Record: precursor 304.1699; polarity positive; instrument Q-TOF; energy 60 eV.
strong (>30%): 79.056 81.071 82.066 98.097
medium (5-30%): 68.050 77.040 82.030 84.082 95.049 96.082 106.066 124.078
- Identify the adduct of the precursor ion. [M+H]+
- What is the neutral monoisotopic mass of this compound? 303.1617
- Report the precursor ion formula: C13H26N3O3S+
- Annotate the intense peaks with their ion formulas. 98.097 C6H12N+, 82.066 C5H8N+, 79.056 C6H7+
- The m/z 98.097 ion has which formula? C6H12N+
- Which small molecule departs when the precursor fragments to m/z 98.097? C7H14N2O3S
- Any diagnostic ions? 84.082 = tetrahydropyridinium (piperidine type)
- Proposed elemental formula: C13H25N3O3S
- double_bond_equivalents: 3
- Functional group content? sulfonamide; urea; piperidine
- Give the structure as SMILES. C=CCC(CC)NC(=O)N1CCC(CS(N)(=O)=O)CC1
